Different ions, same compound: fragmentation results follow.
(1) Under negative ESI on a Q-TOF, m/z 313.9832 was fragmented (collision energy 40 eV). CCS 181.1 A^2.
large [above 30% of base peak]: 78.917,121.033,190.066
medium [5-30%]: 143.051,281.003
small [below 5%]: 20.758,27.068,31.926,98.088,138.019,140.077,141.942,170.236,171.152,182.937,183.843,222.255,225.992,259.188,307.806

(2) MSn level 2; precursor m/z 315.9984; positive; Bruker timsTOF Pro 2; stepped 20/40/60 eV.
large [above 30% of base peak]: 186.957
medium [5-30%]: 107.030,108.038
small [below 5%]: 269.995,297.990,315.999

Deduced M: 314.9905 from 313.9832 as [M-H]-, 314.9911 from 315.9984 as [M+H]+.
State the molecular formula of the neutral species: C12H11BrFNO3
Peak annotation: from the [M+H]+ precursor, 297.990 C12H10BrFNO2+, 186.957 C7H5BrF+, 108.038 C7H5F+, 107.030 C7H4F+
Proposed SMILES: O=C(O)C1CC1C(=O)NCc1ccc(Br)c(F)c1
